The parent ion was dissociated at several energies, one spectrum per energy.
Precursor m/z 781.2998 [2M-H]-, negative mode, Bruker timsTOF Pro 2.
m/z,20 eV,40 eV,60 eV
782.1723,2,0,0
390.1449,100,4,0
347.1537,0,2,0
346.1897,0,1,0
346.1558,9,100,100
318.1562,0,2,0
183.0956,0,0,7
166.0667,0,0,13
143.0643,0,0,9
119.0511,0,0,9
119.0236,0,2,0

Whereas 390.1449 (C22H20N3O4-) is the most intense fragment under gentle conditions, 346.1558 (C21H20N3O2-) prevails under harsh ones.
Formula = C22H21N3O4
Smiles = CC1(c2ccccc2)CN(C(=O)c2cc(C(=O)O)nn2-c2ccccc2)CCO1
